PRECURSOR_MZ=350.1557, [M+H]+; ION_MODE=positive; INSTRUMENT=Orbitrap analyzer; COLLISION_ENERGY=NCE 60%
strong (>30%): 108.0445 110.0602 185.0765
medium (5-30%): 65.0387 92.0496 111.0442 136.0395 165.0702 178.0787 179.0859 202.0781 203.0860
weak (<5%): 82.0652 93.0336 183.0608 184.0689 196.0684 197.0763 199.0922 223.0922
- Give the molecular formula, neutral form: C22H20FNO2
- Candidate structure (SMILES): O=C(CCCc1ccc(-c2ccccc2F)cc1)Nc1ccc(O)cc1
- Common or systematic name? CMPD1
